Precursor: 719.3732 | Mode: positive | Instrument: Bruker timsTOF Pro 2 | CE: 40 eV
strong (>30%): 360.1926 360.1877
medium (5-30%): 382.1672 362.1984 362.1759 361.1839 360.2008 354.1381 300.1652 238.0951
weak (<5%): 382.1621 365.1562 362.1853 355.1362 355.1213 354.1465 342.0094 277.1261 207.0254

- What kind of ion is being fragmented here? [2M+H]+
- What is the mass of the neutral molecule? 359.1821
- Anyone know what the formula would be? C17H24F3N3O2
- Rings/DBs: 6
- List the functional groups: amide, imidazole, trifluoromethyl
- Assigned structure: CN(CC1CCc2nc(C(F)(F)F)cn2C1)C(=O)CC1CCCCO1
- Name: N-methyl-2-(oxan-2-yl)-N-{[2-(trifluoromethyl)-5H,6H,7H,8H-imidazo[1,2-a]pyridin-6-yl]methyl}acetamide
